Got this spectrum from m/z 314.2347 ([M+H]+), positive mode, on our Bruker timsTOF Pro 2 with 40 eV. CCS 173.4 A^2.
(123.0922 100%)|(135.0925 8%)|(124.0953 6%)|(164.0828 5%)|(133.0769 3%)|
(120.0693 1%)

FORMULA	C18H27N5
SMILES	c1(C)c(CN2CCC(CNc3cccc(C)n3)C2)c(C)nn1C
